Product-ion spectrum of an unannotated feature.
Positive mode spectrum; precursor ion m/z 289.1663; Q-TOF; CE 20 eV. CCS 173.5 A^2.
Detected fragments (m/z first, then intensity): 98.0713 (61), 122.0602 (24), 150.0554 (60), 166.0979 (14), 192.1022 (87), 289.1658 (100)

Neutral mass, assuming [M+H]+: 289.1663 - 1.0073 = 288.1590 Da.
formula_candidates=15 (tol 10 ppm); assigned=C15H20N4O2; error=+1.4 ppm; rdbe=8
Product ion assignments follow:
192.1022 C11H14NO2+, loss of C4H7N3
166.0979 C8H12N3O+, loss of C7H9NO
150.0554 C8H8NO2+, loss of C7H13N3
122.0602 C7H8NO+, loss of C8H13N3O
98.0713 C4H8N3+, loss of C11H13NO2
The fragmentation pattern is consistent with COc1ccc(NC(=O)CC(C)n2nc(C)nc2C)cc1, formula C15H20N4O2.
